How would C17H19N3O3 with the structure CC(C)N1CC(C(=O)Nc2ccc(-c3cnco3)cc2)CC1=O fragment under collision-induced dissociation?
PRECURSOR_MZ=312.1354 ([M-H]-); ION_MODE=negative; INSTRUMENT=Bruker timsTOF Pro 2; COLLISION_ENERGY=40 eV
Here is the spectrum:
strong (>30%): 157.041 [C9H5N2O-] 159.056 [C9H7N2O-]
medium (5-30%): 112.076 [C6H10NO-] 129.045 [C8H5N2-] 130.053 140.071 [C7H10NO2-] 213.067 [C12H9N2O2-] 241.062 [C13H9N2O3-] 283.133 [C16H17N3O2-] 312.135 [C17H18N3O3-]
weak (<5%): 70.029 [C3H4NO-] 96.044 [C5H6NO-] 184.061 185.107 [C12H13N2-] 198.056 [C12H8NO2-] 212.057 [C12H8N2O2-] 224.057 [C13H8N2O2-]
CCS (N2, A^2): 192.9
